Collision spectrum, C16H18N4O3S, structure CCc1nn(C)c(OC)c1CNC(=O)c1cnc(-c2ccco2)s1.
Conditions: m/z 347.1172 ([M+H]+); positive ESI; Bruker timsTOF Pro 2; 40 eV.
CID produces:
> 30 % at m/z 153.1029.
5–30 % at m/z 123.0556 / 137.0715 / 138.0794 / 141.1028 / 150.0013 / 177.9963.
≤ 5 % at m/z 68.0500 / 125.0715 / 126.0793.
Collision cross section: 186.3
